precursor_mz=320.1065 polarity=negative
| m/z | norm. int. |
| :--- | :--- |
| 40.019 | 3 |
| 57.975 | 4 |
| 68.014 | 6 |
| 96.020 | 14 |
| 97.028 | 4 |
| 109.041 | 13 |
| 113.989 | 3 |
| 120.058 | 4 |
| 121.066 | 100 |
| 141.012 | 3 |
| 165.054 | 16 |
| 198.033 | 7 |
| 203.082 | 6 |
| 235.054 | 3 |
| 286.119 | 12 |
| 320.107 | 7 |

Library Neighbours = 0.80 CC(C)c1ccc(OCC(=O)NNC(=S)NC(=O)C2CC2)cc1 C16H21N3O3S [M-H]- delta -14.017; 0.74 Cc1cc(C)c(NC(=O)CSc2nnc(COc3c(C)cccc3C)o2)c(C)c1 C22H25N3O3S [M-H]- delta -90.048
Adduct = [M-H]-
Neutral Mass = 321.1147
Formula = C15H19N3O3S
Name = N-({2-[(2,6-dimethylphenoxy)acetyl]hydrazino}carbothioyl)cyclopropanecarboxamide
Smiles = Cc1cccc(C)c1OCC(=O)NNC(=S)NC(=O)C1CC1
Instrument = Orbitrap ID-X, MSn scans merged into one pseudo-MS2
Collision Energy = merged NCE 20/30/40/60
